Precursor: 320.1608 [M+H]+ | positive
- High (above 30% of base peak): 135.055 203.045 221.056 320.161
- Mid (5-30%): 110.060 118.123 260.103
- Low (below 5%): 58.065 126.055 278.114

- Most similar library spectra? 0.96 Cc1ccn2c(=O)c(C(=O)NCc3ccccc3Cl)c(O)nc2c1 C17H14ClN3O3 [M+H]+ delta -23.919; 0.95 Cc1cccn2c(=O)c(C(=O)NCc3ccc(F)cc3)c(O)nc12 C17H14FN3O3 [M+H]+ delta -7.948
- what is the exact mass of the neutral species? 319.1532
- Which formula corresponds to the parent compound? C16H21N3O4
- Groups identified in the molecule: amide; pyridine; pyrimidine
- Structure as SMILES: C(=O)(NCCCOC(C)C)c1c(O)nc2cc(C)ccn2c1=O
- Instrument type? Orbitrap ID-X
- Energy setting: merged NCE 20/30/60
